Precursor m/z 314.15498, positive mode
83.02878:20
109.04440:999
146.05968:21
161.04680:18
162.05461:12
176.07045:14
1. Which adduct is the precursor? [M+H]+
2. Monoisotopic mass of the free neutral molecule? 313.1478
3. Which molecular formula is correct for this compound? C19H20FNO2
4. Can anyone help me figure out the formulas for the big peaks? 109.04440 C7H6F+
5. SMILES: c1(CN2CCc3c(OCCC)cccc3C2=O)ccc(F)cc1
6. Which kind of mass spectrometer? Orbitrap ID-X
7. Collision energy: NCE 60
